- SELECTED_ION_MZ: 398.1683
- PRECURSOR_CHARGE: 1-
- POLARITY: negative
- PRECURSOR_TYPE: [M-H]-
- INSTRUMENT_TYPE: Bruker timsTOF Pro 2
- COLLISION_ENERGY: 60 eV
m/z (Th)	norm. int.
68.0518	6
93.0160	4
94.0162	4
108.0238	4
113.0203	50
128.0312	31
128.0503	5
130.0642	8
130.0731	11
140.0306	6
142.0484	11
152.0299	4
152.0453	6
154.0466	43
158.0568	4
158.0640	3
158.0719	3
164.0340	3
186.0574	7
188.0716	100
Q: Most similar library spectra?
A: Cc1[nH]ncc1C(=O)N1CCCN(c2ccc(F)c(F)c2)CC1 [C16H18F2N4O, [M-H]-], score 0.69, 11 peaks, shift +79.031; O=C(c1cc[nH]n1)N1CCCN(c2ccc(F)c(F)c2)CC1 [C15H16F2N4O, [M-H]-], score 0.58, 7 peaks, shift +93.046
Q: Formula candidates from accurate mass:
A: C22H23F2N3O2 (-0.6 ppm), C15H23F2N9S (-2.4 ppm), C11H25F4N5O6 (+3.7 ppm), C18H27FN3O4P (+8.2 ppm), C19H27F2N3O2S (-9.1 ppm); 91 CHNOPSFCl formulas within 10 ppm
Q: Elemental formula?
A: C22H23F2N3O2
Q: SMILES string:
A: CN1CC(C(=O)N2CCCN(c3ccc(F)c(F)c3)CC2)c2ccccc2C1=O
